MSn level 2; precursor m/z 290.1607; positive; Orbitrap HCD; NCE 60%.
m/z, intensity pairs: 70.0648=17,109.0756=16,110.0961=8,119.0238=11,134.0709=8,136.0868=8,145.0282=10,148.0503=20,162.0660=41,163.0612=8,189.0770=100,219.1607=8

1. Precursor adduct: [M+H]+
2. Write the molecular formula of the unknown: C14H19N5O2
3. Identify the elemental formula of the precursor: C14H20N5O2+
4. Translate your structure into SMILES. COCCN1CCN(c2nccc3c(=O)[nH]cnc23)CC1
